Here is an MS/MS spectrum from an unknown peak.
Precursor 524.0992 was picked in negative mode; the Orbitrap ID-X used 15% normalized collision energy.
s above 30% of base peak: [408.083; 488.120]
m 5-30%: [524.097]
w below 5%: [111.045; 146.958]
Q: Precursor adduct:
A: [M+Cl]-
Q: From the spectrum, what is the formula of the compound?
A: C25H23N5O2S2
Q: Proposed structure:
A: N#Cc1ccc2c(c1)CN(S(=O)(=O)c1cccs1)C(Cc1ccccc1)CN2Cc1cnc[nH]1
